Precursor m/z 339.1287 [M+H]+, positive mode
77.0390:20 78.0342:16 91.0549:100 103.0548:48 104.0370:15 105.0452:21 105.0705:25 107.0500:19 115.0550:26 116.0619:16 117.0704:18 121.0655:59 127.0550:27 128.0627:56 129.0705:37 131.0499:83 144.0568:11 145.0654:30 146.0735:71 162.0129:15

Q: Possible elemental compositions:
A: C11H22ClF3N2O4 (-1.8 ppm), C18H18N4OS (+3.8 ppm), C10H14N10O4 (+4.4 ppm); 69 CHNOPSFCl formulas within 10 ppm
Q: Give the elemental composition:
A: C18H18N4OS
Q: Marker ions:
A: 91.0549 = benzyl/tropylium; 77.0390 = phenyl
Q: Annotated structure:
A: COc1cccc(C2CCCN2c2nnc(-c3ccccn3)s2)c1
Q: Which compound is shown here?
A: 2-{5-[2-(3-methoxyphenyl)pyrrolidin-1-yl]-1,3,4-thiadiazol-2-yl}pyridine
Q: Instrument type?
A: Bruker timsTOF Pro 2
Q: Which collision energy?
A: 60 eV
Q: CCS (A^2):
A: 178.6
